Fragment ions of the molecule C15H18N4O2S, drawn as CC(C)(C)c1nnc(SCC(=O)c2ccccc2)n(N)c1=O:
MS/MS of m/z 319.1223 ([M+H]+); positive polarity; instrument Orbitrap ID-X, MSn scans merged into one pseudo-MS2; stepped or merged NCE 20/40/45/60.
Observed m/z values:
51.0229: 29, 65.0385: 13, 77.0384: 17, 91.0540: 51, 95.0490: 25, 105.0332: 59, 291.1277: 7, 319.1221: 100
